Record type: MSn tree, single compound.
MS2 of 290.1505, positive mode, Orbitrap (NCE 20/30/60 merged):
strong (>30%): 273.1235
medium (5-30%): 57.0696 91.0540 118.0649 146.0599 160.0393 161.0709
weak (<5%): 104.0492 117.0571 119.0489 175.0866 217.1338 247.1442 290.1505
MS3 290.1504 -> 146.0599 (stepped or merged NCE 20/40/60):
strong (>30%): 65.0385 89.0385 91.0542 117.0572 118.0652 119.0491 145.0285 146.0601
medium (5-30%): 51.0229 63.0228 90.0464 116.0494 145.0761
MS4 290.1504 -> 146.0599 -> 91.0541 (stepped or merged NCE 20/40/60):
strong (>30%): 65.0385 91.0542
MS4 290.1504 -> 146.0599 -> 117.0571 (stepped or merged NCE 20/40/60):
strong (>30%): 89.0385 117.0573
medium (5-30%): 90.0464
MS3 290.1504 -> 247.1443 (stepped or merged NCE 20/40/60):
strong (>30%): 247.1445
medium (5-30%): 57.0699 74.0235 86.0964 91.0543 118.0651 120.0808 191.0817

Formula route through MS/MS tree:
C15H20N3O3+ -(C6H12N2O2)-> C9H8NO+ -(C2HNO)-> C7H7+
C15H20N3O3+ -(C6H12N2O2)-> C9H8NO+ -(CHO)-> C8H7N+
C15H20N3O3+ -(CHNO)-> C14H19N2O2+
{"adduct": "[M+H]+", "formula": "C15H19N3O3", "smiles": "Cc1ccc(C(N)=O)cc1N1C(=O)CN(CC(C)C)C1=O"}
